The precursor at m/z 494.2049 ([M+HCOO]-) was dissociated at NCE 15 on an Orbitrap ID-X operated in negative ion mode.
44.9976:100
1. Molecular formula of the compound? C24H27N5O4
2. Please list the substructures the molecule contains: amide, methoxy, benzene ring, pyrimidine
3. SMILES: CCC(C)NC(=O)CCn1c(=O)c2ccccc2n2c(=O)n(Cc3cccc(OC)c3)nc12
